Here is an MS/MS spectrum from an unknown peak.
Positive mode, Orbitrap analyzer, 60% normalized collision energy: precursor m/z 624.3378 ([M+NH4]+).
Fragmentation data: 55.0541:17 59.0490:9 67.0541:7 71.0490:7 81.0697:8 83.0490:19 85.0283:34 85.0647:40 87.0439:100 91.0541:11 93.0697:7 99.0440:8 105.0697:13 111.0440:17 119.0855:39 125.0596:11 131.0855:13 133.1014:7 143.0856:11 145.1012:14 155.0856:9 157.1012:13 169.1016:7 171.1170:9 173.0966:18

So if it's [M+NH4]+, the molecule itself is 624.3378 - 18.0338 = 606.3040 Da.
Entry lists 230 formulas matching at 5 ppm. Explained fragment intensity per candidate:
C32H46O11 -0.1 ppm, 100%
C28H42F4N4O6 -0.1 ppm, 100%
C26H39FN10O6 +0.3 ppm, 100%
Equal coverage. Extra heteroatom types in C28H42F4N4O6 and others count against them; C32H46O11 stands (-0.1 ppm, RDBE 10).
Key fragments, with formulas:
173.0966 C12H13O+, loss of C20H37NO10
145.1012 C11H13+, loss of C21H37NO11
119.0855 C9H11+, loss of C23H39NO11
111.0440 C6H7O2+, loss of C26H43NO9
87.0439 C4H7O2+, loss of C28H43NO9
85.0647 C5H9O+, loss of C27H41NO10
85.0283 C4H5O2+, loss of C28H45NO9
83.0490 C5H7O+, loss of C27H43NO10
55.0541 C4H7+, loss of C28H43NO11
Candidate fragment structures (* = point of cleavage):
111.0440 *CC(*)C1=CC(=O)OC1
87.0439 *CC(*)OC(C)=O
85.0283 *C1=CC(=O)OC1
Which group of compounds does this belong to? Lipids and lipid-like molecules > Steroids and steroid derivatives > Steroidal glycosides
Everything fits COC1C(O)C(C)OC(OC2C=C3C(OC(C)=O)CC4(O)C(CCC5(C)C(C6=CC(=O)OC6)CCC54O)C3(C)CC2)C1O, a C32H46O11 molecule.
